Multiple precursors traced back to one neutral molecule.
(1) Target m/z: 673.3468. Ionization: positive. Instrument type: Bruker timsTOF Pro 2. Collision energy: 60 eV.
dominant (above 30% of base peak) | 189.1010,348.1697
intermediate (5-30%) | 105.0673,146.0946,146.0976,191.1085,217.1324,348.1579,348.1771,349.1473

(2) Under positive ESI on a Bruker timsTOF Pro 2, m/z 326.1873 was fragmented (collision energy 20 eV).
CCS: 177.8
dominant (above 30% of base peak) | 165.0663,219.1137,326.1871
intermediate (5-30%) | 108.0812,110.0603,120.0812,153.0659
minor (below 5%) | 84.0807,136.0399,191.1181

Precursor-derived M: 325.1788 from 673.3468 as [2M+Na]+; 325.1800 from 326.1873 as [M+H]+.
Which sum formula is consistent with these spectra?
C19H23N3O2
MS2 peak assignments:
from the [M+H]+ precursor, 219.1137 C12H15N2O2+; 165.0663 C8H9N2O2+; 120.0812 C8H10N+; 110.0603 C6H8NO+; 108.0812 C7H10N+
What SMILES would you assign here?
CN(c1ccccc1)C1CCN(C(=O)c2cc(C3CC3)on2)CC1
